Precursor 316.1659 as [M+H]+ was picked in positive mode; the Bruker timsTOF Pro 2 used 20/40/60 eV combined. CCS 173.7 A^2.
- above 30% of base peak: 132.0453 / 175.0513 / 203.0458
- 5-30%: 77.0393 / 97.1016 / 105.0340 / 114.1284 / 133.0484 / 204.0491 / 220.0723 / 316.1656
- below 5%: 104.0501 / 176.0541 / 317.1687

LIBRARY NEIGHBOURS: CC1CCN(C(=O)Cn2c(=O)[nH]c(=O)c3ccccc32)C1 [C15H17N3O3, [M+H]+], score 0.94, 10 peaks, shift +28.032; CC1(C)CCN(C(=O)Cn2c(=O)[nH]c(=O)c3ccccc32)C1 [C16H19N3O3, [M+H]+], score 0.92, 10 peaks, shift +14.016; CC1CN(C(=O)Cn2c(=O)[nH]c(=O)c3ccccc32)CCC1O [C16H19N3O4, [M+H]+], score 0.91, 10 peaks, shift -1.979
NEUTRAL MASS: 315.1583
FORMULA: C17H21N3O3
GROUPS: amide; benzene ring; pyrimidine
SMILES: CC(C)(CNC(=O)Cn1c(=O)[nH]c(=O)c2ccccc21)C1CC1
